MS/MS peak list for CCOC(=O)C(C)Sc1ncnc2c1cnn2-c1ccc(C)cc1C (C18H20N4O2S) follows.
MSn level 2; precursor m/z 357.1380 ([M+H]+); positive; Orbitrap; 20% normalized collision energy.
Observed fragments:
257.085 ... 0.03 = C13H13N4S+; 283.101 ... 0.03 = C15H15N4S+; 311.096 ... 0.14 = C16H15N4OS+; 329.106 ... 0.04 = C16H17N4O2S+; 357.137 ... 1.00 = C18H21N4O2S+
